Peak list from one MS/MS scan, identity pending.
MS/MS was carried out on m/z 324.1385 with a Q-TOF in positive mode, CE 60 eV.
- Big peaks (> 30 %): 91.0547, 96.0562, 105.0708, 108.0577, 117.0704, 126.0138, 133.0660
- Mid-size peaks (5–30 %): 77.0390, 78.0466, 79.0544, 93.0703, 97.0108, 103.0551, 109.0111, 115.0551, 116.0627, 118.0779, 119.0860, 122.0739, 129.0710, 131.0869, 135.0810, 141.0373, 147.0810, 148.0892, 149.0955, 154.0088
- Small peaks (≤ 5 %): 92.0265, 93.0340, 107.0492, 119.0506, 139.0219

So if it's [M+H]+, the molecule itself is 324.1385 - 1.0073 = 323.1312 Da.
Formula: C15H21N3O3S, +2.7 ppm, RDBE 7 (one of 42 candidates at 10 ppm).
Can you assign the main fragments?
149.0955 C10H13O+, loss of C5H9N3O2S
126.0138 C4H4N3S+, loss of C11H18O3
119.0860 C9H11+, loss of C6H11N3O3S
117.0704 C9H9+, loss of C6H13N3O3S
105.0708 C8H9+, loss of C7H13N3O3S
96.0562 C4H6N3+, loss of C11H16O3S
91.0547 C7H7+, loss of C8H15N3O3S; benzyl/tropylium
Assign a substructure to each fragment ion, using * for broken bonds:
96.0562 *Nc1c[nH]nc1C
Identified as COc1cc(C)c(S(=O)(=O)Nc2c[nH]nc2C)cc1C(C)C (molecular formula C15H21N3O3S).
